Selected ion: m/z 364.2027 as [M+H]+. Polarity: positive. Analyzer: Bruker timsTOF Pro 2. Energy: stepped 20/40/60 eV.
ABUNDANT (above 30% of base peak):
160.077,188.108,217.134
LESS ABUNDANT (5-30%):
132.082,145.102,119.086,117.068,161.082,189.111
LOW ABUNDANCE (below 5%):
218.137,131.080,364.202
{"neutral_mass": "363.1947", "precursor_ion": "C22H26N3O2+", "fragments": "217.134 C13H17N2O+, 188.108 C12H14NO+, 160.077 C10H10NO+, 145.102 C11H13+, 132.082 C9H10N+, 119.086 C9H11+", "formula": "C22H25N3O2", "rdbe": "12", "groups": "lactam; urea; benzene ring", "smiles": "CN1C(=O)Cc2cc(CNC(=O)N3CCCc4ccccc4CC3)ccc21"}
